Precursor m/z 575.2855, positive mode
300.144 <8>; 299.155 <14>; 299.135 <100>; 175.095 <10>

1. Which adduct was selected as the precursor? [2M+Na]+
2. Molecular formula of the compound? C15H20N2O3
3. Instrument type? Bruker timsTOF Pro 2
4. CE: 60 eV
5. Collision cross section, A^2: 229.6
